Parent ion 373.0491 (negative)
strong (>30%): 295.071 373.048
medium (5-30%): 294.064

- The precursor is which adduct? [M-H]-
- Molecular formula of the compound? C17H14N2O6S
- Which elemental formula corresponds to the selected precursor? C17H13N2O6S-
- What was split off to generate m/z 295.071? CH2O2S
- Structural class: Benzopyrans / 1-benzopyrans
- Substructures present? aniline nitrogen; sulfonamide; benzene ring
- What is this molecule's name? Iguratimod
- Top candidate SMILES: CS(=O)(=O)Nc1cc2occ(NC=O)c(=O)c2cc1Oc1ccccc1
- Which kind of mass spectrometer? Orbitrap ID-X
- Which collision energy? NCE 20%
